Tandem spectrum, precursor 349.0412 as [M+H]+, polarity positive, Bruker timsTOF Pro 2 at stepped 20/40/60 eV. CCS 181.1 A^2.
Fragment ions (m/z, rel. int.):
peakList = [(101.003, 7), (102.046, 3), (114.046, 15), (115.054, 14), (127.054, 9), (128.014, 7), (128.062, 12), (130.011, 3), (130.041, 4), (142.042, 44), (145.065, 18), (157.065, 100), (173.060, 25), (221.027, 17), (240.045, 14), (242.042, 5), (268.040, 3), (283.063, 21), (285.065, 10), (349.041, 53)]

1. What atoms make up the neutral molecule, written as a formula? C16H13ClN2O3S
2. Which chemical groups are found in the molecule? methoxy; aniline nitrogen; sulfonamide; benzene ring; pyridine; aryl chloride
3. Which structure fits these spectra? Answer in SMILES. COc1ccc2cc(S(=O)(=O)Nc3ccc(Cl)cn3)ccc2c1
